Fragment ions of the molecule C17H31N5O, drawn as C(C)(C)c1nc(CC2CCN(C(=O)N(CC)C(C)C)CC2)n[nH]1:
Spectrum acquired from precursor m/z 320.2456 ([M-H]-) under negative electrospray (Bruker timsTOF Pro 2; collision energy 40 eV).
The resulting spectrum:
123.0796	398
163.1111	126
178.1346	386	C10H16N3-
190.1346	225	C11H16N3-
205.1457	87	C11H17N4-
207.1616	507	C11H19N4-
304.2143	96	C16H26N5O-
320.2464	999	C17H30N5O-
